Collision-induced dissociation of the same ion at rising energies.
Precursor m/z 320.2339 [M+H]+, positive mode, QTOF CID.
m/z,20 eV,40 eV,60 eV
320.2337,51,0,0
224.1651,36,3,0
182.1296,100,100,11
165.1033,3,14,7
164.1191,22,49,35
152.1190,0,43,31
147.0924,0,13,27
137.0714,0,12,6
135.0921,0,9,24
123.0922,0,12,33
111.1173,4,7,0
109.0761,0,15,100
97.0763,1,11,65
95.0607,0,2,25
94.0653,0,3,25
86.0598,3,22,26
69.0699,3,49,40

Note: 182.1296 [C9H16N3O+] is the top peak at low CE, replaced by 109.0761 [C6H9N2+] once the energy is high.
- What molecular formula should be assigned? C18H29N3O2
- What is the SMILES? Cc1nn(C)cc1C1OCCC1NC(=O)C1CC(C(C)(C)C)C1
